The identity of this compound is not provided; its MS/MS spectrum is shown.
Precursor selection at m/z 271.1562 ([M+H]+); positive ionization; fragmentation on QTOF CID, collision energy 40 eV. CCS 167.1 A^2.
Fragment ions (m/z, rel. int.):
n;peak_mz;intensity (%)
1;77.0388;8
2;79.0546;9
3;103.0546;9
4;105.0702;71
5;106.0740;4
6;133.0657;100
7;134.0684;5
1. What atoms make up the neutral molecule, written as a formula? C15H18N4O
2. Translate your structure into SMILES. Cc1ccc(C(=O)Nc2nnc3n2CCCC3)c(C)c1
